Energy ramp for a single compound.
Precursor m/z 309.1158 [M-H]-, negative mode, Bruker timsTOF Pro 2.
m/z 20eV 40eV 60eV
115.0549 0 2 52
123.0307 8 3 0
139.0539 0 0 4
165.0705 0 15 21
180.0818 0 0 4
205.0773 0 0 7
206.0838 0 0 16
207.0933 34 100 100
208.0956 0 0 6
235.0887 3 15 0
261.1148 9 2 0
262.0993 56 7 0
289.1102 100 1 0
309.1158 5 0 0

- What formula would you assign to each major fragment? 289.1102 C17H13N4O-; 262.0993 C16H12N3O-; 165.0705 C13H9-
- What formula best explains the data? C17H15FN4O
- What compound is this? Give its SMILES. Cc1ccc(-c2ccc(C(=O)NCc3nnc[nH]3)c(F)c2)cc1
- Identity: 3-fluoro-4'-methyl-N-[(4H-1,2,4-triazol-3-yl)methyl]-[1,1'-biphenyl]-4-carboxamide
